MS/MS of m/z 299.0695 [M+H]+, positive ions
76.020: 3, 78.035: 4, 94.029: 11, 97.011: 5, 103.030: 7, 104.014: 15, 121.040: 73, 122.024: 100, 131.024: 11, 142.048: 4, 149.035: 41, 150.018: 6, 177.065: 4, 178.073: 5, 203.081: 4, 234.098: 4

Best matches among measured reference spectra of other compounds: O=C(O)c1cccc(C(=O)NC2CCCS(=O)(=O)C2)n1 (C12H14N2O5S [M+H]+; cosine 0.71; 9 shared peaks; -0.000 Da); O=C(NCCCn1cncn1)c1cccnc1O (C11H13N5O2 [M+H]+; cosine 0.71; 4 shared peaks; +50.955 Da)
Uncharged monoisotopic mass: 298.0623
Formula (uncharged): C12H14N2O5S
Give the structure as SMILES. CC1(NC(=O)c2cccc(C(=O)O)n2)CCS(=O)(=O)C1
Which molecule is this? 6-[(3-methyl-1,1-dioxo-1lambda6-thiolan-3-yl)carbamoyl]pyridine-2-carboxylic acid
Instrument: Bruker timsTOF Pro 2
Energy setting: 40 eV
Collision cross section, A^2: 167.9
